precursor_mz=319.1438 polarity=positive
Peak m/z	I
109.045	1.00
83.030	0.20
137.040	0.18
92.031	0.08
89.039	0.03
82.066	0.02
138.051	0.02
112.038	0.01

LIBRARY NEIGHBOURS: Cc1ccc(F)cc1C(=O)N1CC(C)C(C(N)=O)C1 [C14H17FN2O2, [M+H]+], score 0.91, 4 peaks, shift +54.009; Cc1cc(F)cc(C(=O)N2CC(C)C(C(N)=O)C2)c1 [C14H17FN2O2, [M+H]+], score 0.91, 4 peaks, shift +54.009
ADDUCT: [M+H]+
NEUTRAL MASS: 318.1355
CANDIDATE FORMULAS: C20H18N2O2 (-1.0 ppm), C15H18F4N2O (+3.1 ppm), C15H21F3N2S (-3.9 ppm), C13H23N2O5P (+6.5 ppm), C12H23ClN6S (-8.9 ppm); 45 CHNOPSFCl formulas within 10 ppm
FORMULA: C15H18F4N2O
SMILES: c1(C)ccc(F)cc1C(=O)NC1CCN(CC(F)(F)F)CC1
INSTRUMENT: Bruker timsTOF Pro 2
COLLISION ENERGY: 60 eV
